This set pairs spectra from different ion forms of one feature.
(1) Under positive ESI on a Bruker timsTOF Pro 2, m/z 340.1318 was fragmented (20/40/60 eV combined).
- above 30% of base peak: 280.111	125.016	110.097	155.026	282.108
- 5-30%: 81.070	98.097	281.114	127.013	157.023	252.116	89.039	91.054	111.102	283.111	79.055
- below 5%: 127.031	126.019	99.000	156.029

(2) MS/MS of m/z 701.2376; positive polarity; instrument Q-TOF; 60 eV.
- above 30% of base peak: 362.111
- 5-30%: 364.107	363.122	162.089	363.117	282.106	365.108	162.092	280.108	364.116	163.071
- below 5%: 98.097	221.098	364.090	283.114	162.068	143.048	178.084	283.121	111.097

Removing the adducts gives 339.1245 from 340.1318 as [M+H]+, 339.1242 from 701.2376 as [2M+Na]+.
1. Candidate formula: C17H22ClNO4
2. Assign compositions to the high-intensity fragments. from the [2M+Na]+ precursor, 362.111 C17H22ClNNaO4+; 178.084 C8H13NNaO2+; 162.089 C8H13NNaO+; 98.097 C6H12N+
3. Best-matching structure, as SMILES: COC(=O)C1(NC(=O)COc2ccc(Cl)cc2C)CCCCC1
